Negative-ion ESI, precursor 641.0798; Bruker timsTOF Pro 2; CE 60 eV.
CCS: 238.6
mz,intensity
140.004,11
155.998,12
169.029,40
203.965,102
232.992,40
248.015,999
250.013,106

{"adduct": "[2M-H]-", "formula": "C12H16ClNO5S", "smiles": "COc1cc(C)c(S(=O)(=O)N(C)CCC(=O)O)cc1Cl"}
